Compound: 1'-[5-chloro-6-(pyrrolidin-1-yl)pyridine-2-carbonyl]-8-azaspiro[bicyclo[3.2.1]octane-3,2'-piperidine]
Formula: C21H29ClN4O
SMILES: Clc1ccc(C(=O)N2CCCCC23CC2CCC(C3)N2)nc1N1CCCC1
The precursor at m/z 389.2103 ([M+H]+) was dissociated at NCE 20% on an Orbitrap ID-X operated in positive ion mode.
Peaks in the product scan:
- dominant: 372.1832	389.2097
- intermediate: 147.1166	180.1383	278.1057
- minor: 164.1432	179.1542	226.0741	227.0581
